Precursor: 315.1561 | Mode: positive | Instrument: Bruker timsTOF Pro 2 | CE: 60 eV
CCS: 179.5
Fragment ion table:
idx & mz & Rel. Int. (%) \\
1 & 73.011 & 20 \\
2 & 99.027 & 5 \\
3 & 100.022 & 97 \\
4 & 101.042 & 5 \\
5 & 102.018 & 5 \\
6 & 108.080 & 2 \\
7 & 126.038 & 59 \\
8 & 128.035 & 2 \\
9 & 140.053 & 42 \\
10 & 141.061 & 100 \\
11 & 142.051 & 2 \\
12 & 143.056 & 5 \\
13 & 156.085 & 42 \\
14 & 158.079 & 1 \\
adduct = [M+H]+
formula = C15H26N2OS2
smiles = Cc1nc(C(C)(C)C)sc1C(C)NCC1(O)CCSC1
